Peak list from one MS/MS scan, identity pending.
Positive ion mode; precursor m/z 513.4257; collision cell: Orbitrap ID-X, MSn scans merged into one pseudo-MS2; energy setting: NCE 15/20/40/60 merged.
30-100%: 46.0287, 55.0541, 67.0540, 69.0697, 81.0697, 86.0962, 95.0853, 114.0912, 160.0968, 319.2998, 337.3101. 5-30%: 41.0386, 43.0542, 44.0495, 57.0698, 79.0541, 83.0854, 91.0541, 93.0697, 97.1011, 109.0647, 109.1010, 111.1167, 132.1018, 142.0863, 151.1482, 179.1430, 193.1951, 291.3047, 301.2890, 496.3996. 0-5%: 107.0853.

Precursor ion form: [M+NH4]+. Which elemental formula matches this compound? C29H53NO5. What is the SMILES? CC(C)CC(NC=O)C(=O)OC(CCCCCCCCCCC)CC1OC(=O)C1CCCCCC. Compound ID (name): orlistat.
